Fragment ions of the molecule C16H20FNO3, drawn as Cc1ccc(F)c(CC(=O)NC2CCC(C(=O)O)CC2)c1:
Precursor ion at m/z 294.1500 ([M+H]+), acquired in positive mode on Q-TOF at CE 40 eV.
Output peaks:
above 30% of base peak at m/z 123.061.
5-30% at m/z 79.055, 81.071, 120.082, 168.083.
below 5% at m/z 77.040.
CCS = 173.6
